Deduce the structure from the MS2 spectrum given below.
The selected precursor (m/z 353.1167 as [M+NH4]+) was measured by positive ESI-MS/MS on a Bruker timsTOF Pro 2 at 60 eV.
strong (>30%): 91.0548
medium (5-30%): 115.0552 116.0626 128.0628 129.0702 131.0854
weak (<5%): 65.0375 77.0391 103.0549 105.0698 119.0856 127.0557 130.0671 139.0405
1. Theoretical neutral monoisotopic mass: 335.0827
2. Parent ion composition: C16H21N2O5S+
3. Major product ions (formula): 131.0854 C10H11+, 116.0626 C9H8+, 91.0548 C7H7+
4. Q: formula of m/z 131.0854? C10H11+
5. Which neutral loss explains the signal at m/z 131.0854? C6H10N2O5S
6. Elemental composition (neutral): C16H17NO5S
7. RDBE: 9
8. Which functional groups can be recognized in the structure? carboxylic acid; sulfonamide; benzene ring; furan
9. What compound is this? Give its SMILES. Cc1ccccc1C1(NS(=O)(=O)c2cc(C)c(C(=O)O)o2)CC1
